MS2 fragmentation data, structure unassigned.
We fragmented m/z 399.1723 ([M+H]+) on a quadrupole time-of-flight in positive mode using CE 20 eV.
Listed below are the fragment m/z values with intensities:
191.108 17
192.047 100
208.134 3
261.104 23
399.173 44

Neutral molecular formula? C22H23FN2O4
Annotated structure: c1c(OC)ccc(OC)c1C1CCCN1C(=O)c1cc2c(cc1F)NC(=O)CC2
